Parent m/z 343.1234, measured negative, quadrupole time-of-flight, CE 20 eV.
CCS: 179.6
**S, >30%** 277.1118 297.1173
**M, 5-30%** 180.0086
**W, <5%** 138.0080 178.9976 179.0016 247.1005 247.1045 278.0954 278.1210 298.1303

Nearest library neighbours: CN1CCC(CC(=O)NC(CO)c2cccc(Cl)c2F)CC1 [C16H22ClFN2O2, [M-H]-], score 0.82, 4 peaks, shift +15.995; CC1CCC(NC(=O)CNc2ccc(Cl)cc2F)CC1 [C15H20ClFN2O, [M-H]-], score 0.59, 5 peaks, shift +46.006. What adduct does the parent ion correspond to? [M+HCOO]-. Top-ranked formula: C15H20ClFN2O. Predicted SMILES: CC1CCCCC1NC(=O)CNc1ccc(Cl)cc1F.
